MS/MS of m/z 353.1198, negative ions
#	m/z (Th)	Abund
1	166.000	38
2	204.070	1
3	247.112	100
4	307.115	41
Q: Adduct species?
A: [M+HCOO]-
Q: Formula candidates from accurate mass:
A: C15H18ClFN4 (+3.9 ppm), C12H24N2O3S2 (-4.0 ppm), C12H16N6O4 (-5.5 ppm); 40 CHNOPSFCl formulas within 10 ppm
Q: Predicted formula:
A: C12H24N2O3S2
Q: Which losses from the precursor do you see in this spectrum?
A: CH2O2 (formic acid from the adduct) to 307.115
Q: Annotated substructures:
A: amide, sulfonamide, thioether
Q: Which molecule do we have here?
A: 2-ethyl-N-[2-(thiomorpholine-4-sulfonyl)ethyl]butanamide
Q: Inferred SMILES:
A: CCC(CC)C(=O)NCCS(=O)(=O)N1CCSCC1
Q: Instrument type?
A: Bruker timsTOF Pro 2
Q: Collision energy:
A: 20 eV
Q: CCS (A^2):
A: 180.7
